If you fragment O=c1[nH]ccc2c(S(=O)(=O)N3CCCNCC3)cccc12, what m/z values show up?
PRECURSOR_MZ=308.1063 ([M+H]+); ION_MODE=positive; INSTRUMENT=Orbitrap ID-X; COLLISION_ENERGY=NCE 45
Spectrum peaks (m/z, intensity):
44.049/247 [C2H6N+]  56.049/92 [C3H6N+]  58.065/209 [C3H8N+]  68.049/251 [C4H6N+]  69.057/166 [C4H7N+]  70.065/257 [C4H8N+]  85.076/154 [C4H9N2+]  99.091/1000 [C5H11N2+]  144.044/336 [C9H6NO+]  146.060/111 [C9H8NO+]  160.039/73  162.055/117
